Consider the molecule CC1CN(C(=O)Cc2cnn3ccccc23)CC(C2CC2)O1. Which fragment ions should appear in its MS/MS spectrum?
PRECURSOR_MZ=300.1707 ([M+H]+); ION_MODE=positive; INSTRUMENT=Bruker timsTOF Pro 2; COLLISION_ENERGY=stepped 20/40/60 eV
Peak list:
(131.0607 100) [C8H7N2+] / (300.1708 63) [C17H22N3O2+] / (104.0497 25) [C7H6N+] / (142.1230 19) [C8H16NO+] / (132.0567 16) / (159.0557 15) [C9H7N2O+] / (78.0338 11) [C5H4N+] / (124.1119 5) [C8H14N+] / (282.1597 3) [C17H20N3O+]
Collision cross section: 178.2
